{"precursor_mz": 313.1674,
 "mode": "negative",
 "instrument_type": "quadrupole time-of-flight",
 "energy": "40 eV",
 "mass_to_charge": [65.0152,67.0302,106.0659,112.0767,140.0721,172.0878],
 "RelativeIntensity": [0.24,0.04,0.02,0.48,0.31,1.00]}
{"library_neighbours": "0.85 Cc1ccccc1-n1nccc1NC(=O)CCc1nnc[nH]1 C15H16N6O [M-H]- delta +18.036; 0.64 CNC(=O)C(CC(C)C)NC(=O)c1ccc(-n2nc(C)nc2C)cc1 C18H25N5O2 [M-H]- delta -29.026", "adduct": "[M-H]-", "neutral_mass": "314.1743", "candidate_formulas": "C10H22N10S (-0.9 ppm), C17H22N4O2 (+1.3 ppm), C17H30OS2 (+2.8 ppm), C12H23ClN8 (+4.0 ppm), C13H18N10 (+9.8 ppm); 29 CHNOPSFCl formulas within 10 ppm", "formula": "C17H22N4O2", "precursor_ion": "C17H21N4O2-", "smiles": "CCCNC(=O)CCC(=O)Nc1ccnn1-c1ccccc1C"}
